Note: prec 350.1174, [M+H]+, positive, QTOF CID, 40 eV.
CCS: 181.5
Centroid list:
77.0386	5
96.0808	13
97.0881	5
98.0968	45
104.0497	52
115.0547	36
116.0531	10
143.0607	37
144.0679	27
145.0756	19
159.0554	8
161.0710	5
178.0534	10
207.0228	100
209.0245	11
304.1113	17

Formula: C16H19N3O4S
Smiles: CC1CCCN(S(=O)(=O)c2cnn(-c3ccccc3)c2)C1C(=O)O
